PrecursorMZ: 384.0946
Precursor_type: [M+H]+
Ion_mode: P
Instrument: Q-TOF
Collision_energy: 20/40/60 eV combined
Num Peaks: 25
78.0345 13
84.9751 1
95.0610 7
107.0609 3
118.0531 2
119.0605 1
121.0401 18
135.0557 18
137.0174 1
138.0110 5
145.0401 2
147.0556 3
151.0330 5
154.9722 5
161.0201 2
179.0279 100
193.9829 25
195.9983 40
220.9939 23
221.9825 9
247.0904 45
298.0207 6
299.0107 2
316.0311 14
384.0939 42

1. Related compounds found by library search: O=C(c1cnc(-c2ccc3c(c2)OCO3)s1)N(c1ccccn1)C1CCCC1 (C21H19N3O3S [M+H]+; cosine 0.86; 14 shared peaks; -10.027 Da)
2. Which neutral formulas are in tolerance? C20H18ClN3OS (+3.7 ppm), C11H14N9O5P (+4.6 ppm), C18H17F3NO3P (-6.5 ppm), C14H17N5O6S (-6.9 ppm), C20H15ClFN3O2 (+9.5 ppm); 156 CHNOPSFCl formulas within 10 ppm
3. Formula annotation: C20H18ClN3OS
4. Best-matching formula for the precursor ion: C20H19ClN3OS+
5. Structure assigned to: 2-(2-chlorophenyl)-N-cyclopentyl-N-(pyridin-2-yl)-1,3-thiazole-5-carboxamide
6. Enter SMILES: O=C(c1cnc(-c2ccccc2Cl)s1)N(c1ccccn1)C1CCCC1
